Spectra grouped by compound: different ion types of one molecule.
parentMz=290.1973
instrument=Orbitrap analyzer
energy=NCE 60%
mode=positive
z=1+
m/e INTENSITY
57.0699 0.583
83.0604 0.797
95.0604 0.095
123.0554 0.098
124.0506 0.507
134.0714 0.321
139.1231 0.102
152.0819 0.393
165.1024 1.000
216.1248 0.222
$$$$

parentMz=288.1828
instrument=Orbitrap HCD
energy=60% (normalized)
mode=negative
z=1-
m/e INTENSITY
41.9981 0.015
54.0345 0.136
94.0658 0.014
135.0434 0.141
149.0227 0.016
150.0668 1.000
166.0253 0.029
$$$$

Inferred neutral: 289.1900 from 290.1973 as [M+H]+; 289.1901 from 288.1828 as [M-H]-
{"formula": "C15H23N5O", "fragments": "from the [M-H]- precursor, 150.0668 C7H8N3O-, 135.0434 C6H5N3O-", "smiles": "CCc1[nH]nc(NC(=O)c2cc(C(C)(C)C)nn2C)c1C"}
